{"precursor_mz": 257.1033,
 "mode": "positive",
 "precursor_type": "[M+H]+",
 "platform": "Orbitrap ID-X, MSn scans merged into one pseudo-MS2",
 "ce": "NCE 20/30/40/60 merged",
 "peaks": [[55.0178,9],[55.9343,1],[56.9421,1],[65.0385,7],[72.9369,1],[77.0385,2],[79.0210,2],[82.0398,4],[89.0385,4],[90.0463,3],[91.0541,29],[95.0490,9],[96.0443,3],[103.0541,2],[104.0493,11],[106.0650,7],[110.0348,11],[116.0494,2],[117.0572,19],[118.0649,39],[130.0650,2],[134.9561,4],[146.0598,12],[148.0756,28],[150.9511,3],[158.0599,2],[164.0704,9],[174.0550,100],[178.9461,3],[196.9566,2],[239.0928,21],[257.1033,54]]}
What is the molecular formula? C13H12N4O2. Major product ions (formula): 239.0928 C13H11N4O+; 174.0550 C10H8NO2+; 148.0756 C9H10NO+; 146.0598 C9H8NO+; 118.0649 C8H8N+; 117.0572 C8H7N+; 110.0348 C4H4N3O+; 91.0541 C7H7+. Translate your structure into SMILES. c1(C(=O)Nc2ccn[nH]2)ccc2c(c1)CCC(=O)N2.
